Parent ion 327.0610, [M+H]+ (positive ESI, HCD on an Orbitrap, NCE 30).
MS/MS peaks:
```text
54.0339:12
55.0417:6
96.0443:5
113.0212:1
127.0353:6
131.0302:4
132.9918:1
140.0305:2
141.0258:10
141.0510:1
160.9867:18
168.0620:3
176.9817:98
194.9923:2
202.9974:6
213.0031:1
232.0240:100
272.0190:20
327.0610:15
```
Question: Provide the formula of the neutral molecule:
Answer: C14H12F2N2O3S
Question: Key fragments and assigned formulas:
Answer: 232.0240 C9H8F2NO2S+, 176.9817 C6H3F2O2S+, 160.9867 C6H3F2OS+
Question: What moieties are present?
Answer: sulfonamide, benzene ring, pyridine, aryl fluoride
Question: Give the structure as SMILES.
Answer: O=S(=O)(c1cc(F)cc(F)c1)N1CC(Oc2ccncc2)C1
